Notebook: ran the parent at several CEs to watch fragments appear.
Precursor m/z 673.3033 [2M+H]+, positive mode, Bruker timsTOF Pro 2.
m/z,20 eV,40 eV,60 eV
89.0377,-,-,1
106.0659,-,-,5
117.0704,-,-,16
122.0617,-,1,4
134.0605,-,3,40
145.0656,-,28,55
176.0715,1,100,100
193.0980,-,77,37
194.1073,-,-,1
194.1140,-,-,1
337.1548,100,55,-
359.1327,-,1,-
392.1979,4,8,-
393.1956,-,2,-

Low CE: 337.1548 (C20H21N2O3+) most intense. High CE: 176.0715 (C10H10NO2+) most intense.
Major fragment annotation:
337.1548 C20H21N2O3+; 193.0980 C10H13N2O2+; 176.0715 C10H10NO2+; 145.0656 C10H9O+; 134.0605 C8H8NO+; 117.0704 C9H9+
Provide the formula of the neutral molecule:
C20H20N2O3
Structural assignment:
CC(=O)NCc1ccc(C(=O)NCCc2cc3ccccc3o2)cc1
Compound:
N-[2-(1-benzofuran-2-yl)ethyl]-4-(acetamidomethyl)benzamide
